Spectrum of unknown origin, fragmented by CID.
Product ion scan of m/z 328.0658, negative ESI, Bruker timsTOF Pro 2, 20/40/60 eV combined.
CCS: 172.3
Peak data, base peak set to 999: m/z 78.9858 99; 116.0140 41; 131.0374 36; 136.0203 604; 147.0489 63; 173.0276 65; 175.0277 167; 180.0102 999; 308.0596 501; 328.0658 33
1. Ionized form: [M-H]-
2. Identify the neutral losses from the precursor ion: FH (hydrogen fluoride) to 308.0596
3. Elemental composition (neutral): C14H16FNO5S
4. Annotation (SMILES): c1(F)ccc(C(=O)O)cc1NC(=O)CS(=O)(=O)C1CCCC1
5. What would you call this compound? 3-[2-(cyclopentanesulfonyl)acetamido]-4-fluorobenzoic acid
